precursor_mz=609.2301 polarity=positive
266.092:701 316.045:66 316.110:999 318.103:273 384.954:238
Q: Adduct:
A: [2M+Na]+
Q: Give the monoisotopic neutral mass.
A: 293.1198
Q: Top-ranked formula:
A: C14H19N3O2S
Q: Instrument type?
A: Bruker timsTOF Pro 2
Q: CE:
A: 60 eV
Q: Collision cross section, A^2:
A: 229.6
